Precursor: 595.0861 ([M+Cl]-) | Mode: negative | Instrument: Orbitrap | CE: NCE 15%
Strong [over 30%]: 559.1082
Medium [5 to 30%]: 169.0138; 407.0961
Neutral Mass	560.1166
Candidate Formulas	C18H31Cl2F4N4O3PS (-0.1 ppm), C26H24O14 (+0.2 ppm), C25H28ClF2O8P (-2.0 ppm), C19H23F6N6O3PS (-4.9 ppm); 407 CHNOPSFCl formulas within 5 ppm
Formula	C26H24O14
Fragments	559.1082 C26H23O14-; 169.0138 C7H5O5-
Rdbe	15
Smiles	O=C(OC1C(c2c(O)cc(O)c(C(=O)c3ccc(O)cc3)c2O)OC(CO)C(O)C1O)c1cc(O)c(O)c(O)c1
